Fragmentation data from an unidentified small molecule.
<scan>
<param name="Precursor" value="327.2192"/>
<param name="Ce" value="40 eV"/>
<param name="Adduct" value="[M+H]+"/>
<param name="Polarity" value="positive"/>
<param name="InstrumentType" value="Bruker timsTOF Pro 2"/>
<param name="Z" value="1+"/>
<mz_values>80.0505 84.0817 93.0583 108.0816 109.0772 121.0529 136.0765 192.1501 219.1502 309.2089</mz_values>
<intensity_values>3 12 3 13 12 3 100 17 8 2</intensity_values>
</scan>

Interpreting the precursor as [M+H]+ gives M = 327.2192 - 1.0073, i.e. 326.2119 Da.
Taking C19H26N4O from the 19 candidates at 10 ppm (+3.9 ppm error, RDBE 9).
Working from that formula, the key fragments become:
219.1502 C13H19N2O+, loss of C6H8N2
192.1501 C11H18N3+, loss of C8H9NO
136.0765 C8H10NO+, loss of C11H17N3
109.0772 C6H9N2+, loss of C13H18N2O
108.0816 C7H10N+, loss of C12H17N3O
93.0583 C6H7N+, loss of C13H20N3O
84.0817 C5H10N+, loss of C14H17N3O
Substructure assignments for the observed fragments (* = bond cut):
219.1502 *CC1CCCN1C(=O)c1cc[nH]c1C(C)C
192.1501 *N1CCCC1CNc1cccc(C)n1
136.0765 *C(=O)c1cc[nH]c1C(C)C
109.0772 *Nc1cccc(C)n1
The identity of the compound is Cc1cccc(NCC2CCCN2C(=O)c2cc[nH]c2C(C)C)n1, formula C19H26N4O.
